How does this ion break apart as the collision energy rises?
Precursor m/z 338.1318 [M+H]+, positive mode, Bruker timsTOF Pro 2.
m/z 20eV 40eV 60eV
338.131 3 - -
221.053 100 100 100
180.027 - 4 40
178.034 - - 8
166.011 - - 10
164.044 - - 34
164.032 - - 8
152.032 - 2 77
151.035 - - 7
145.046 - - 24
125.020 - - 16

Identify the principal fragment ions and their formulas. 221.053 C11H7F2N2O+
Anyone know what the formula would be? C16H17F2N3O3
Top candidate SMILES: COC(=O)CCCNC(=O)c1cn(C)nc1-c1ccc(F)cc1F
